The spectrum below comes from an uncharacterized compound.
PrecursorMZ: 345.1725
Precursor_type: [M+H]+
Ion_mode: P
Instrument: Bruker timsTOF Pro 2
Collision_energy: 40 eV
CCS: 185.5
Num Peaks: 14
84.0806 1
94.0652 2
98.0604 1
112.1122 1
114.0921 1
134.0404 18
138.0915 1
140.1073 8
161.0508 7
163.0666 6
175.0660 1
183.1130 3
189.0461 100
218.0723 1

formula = C18H21FN4O2
groups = amide; tertiary amine; benzene ring; morpholine; imidazole; aryl fluoride
smiles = O=C(NCC1CN(C2CC2)CCO1)c1cncn1-c1ccc(F)cc1
